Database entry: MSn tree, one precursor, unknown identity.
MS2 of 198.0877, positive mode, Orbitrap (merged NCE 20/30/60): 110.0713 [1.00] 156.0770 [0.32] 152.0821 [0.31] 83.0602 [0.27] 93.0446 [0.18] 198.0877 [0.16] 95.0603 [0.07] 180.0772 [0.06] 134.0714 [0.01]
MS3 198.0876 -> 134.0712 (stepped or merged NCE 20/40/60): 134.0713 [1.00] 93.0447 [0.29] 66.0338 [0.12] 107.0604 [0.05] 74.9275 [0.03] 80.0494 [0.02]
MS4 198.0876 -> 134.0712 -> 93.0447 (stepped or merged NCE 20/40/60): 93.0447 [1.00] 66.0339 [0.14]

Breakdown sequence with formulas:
C8H12N3O3+ -(CH4O3)-> C7H8N3+ -(C2H3N)-> C5H5N2+
1. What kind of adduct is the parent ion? [M+H]+
2. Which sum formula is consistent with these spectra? C8H11N3O3
3. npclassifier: Amino acids and Peptides; Small peptides; Dipeptides
4. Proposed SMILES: CC(=O)NC(Cc1cnc[nH]1)C(=O)O
5. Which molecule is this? N-Acetyl-L-histidine
6. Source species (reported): Caenorhabditis elegans
